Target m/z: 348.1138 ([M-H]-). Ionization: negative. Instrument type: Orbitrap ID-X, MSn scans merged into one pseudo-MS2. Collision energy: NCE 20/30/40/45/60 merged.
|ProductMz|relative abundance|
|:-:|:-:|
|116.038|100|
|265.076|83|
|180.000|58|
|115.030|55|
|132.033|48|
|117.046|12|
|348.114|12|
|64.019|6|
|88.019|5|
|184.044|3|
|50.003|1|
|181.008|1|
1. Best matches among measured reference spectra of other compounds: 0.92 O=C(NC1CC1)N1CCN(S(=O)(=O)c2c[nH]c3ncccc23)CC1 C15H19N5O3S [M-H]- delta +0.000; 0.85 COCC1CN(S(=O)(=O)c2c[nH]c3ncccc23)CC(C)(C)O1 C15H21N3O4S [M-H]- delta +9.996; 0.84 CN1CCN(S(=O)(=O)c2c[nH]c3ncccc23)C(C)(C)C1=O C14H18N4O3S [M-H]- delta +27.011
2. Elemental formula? C15H19N5O3S
3. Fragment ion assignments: 265.076 C11H13N4O2S-; 180.000 C7H4N2O2S-; 117.046 C7H5N2-; 116.038 C7H4N2-; 115.030 C7H3N2-
4. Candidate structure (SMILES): C(=O)(NCC=C)N1CCN(S(=O)(=O)c2c[nH]c3ncccc23)CC1
